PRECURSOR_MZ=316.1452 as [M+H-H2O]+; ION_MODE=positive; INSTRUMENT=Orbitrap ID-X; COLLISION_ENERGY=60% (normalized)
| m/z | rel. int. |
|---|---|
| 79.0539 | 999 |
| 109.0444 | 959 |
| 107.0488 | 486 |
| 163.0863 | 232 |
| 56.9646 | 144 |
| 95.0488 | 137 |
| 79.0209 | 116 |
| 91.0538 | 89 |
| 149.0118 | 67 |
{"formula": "C17H20FN3O3", "groups": "amide, alcohol, benzene ring, aryl fluoride", "smiles": "Cc1noc(C2CC(O)C(CNC(=O)Cc3ccc(F)cc3)C2)n1"}
